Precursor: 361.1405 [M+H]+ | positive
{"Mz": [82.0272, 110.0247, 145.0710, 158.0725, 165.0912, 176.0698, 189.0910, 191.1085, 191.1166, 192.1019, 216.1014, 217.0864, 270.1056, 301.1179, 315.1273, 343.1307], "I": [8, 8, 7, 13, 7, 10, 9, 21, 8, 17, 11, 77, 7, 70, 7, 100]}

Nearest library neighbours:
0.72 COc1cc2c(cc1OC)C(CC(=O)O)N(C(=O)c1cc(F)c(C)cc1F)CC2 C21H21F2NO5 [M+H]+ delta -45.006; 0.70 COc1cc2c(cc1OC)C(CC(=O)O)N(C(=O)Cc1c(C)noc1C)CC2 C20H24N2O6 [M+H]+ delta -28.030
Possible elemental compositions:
C10H22ClFN6O5 (+2.2 ppm), C18H20N2O6 (+3.0 ppm), C15H24N2O6S (-6.3 ppm), C23H20O4 (-8.2 ppm); 90 CHNOPSFCl formulas within 10 ppm
Molecular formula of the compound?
C18H20N2O6
Report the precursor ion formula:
C18H21N2O6+
What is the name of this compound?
2-[6,7-dimethoxy-2-(3-methyl-1,2-oxazole-5-carbonyl)-1,2,3,4-tetrahydroisoquinolin-1-yl]acetic acid
Compound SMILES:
c1(C)cc(C(=O)N2CCc3cc(OC)c(OC)cc3C2CC(=O)O)on1
Instrument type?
Bruker timsTOF Pro 2
CE:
20/40/60 eV combined
CCS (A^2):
279.2
